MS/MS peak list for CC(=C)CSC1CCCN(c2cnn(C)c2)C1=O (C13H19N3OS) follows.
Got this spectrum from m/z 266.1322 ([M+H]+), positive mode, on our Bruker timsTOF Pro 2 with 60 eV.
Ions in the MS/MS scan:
30-100%:
81.0467, 83.0607 [C4H7N2+], 85.0110 [C4H5S+], 95.0608 [C5H7N2+], 108.0574, 110.0723 [C5H8N3+], 122.0743, 150.1036 [C8H12N3+], 178.0983 [C9H12N3O+]
5-30%:
97.0639, 109.0768 [C6H9N2+], 110.0610
